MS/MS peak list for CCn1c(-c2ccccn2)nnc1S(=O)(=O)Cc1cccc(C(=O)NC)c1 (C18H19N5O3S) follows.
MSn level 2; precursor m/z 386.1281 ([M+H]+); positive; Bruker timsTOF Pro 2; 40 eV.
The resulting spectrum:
strong (>30%): 119.0501 [C8H7O+] 148.0764 [C9H10NO+] 235.0993 263.0941 263.1303
medium (5-30%): 91.0550 [C7H7+] 120.0814 [C8H10N+] 131.0612 208.0888 [C10H14N3S+] 237.1143 248.1064 279.0888 291.1251 294.1358
weak (<5%): 105.0454 133.0290 180.0817 207.0920 262.0857 307.1195
Ion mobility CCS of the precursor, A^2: 180.7
